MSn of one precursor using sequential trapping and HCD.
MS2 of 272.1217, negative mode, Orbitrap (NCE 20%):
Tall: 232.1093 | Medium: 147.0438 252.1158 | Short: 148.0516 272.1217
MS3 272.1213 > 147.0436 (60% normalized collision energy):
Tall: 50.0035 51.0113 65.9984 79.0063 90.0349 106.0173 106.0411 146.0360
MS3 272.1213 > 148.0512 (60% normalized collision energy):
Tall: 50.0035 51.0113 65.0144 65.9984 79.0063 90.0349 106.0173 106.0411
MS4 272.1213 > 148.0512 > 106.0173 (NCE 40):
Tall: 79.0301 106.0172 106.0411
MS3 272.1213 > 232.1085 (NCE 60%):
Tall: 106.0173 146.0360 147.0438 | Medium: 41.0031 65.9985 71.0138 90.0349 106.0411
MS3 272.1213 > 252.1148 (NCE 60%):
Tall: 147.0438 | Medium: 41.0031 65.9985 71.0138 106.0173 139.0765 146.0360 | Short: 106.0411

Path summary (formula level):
C12H16F2N3O2- -(C5H11F2O)-> C7H5N3O-
C12H16F2N3O2- -(C5H10F2O)-> C7H6N3O- -(C2H4N)-> C5H2N2O-
C12H16F2N3O2- -(F2H2)-> C12H14N3O2-
C12H16F2N3O2- -(FH)-> C12H15FN3O2-
Note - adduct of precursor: [M-H]-
From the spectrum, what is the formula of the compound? C12H17F2N3O2
Report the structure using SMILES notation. Cc1[nH]nc(C(F)F)c1NC(=O)CC1CCOCC1
